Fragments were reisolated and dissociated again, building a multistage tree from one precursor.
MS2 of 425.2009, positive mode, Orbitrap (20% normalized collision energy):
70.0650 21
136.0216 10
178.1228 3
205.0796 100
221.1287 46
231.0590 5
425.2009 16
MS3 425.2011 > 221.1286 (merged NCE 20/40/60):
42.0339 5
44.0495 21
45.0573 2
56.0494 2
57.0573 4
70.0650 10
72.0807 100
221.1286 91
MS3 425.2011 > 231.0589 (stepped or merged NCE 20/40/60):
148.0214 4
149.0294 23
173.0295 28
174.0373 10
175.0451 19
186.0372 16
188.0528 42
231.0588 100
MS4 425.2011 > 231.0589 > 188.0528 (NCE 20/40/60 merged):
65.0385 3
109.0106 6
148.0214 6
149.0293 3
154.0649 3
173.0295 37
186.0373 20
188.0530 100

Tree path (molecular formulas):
C23H29N4O2S+ -(C11H12N2S)-> C12H17N2O2+
C23H29N4O2S+ -(C11H18N2O)-> C12H11N2OS+ -(CHNO)-> C11H10NS+
1. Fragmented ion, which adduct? [M+H]+
2. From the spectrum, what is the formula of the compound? C23H28N4O2S
3. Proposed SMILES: CN(C)CCOc1cccc(CNC(=O)N2CCCC2c2nc3ccccc3s2)c1
